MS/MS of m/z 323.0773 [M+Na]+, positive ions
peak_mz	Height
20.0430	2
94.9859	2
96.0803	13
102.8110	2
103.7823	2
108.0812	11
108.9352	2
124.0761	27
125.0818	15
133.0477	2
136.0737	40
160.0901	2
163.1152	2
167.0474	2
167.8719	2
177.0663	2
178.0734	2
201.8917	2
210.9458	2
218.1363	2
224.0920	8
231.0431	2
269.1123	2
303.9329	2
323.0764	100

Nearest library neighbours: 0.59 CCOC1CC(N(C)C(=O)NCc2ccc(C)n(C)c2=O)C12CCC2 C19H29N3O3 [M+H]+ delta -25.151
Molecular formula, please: C13H17ClN2O4
Which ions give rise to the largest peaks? 136.0737 C6H11NNaO+; 125.0818 C5H12NNaO+; 124.0761 C7H10NO+; 96.0803 C6H10N+
To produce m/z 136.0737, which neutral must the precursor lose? C7H6ClNO3
Give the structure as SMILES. OC(=O)C1(COC)CCCN1C(=O)c1cc(Cl)cn1C
MS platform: Bruker timsTOF Pro 2
Collision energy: 20/40/60 eV combined
CCS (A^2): 239.2
